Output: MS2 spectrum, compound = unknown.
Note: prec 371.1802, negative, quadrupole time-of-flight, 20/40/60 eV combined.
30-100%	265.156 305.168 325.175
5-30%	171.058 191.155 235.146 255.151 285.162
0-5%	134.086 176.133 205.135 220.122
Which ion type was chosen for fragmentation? [M+HCOO]-
MONOISOTOPIC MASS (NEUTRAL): 326.1817
Which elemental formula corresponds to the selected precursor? C15H26F3N2O5-
Identify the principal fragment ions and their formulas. 325.175 C14H24F3N2O3-, 305.168 C14H23F2N2O3-, 285.162 C14H22FN2O3-, 265.156 C14H21N2O3-, 191.155 C12H19N2-
What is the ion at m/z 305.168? C14H23F2N2O3-
What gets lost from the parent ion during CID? CH2O2 (formic acid from the adduct) to 325.175
So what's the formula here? C14H25F3N2O3
What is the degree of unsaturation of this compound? 2
Predicted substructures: amide, alcohol, tertiary amine, morpholine, trifluoromethyl
What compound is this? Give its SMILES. CC(C)(C)CC(CO)NC(=O)C1COCCN1CC(F)(F)F
Record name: N-(1-hydroxy-4,4-dimethylpentan-2-yl)-4-(2,2,2-trifluoroethyl)morpholine-3-carboxamide
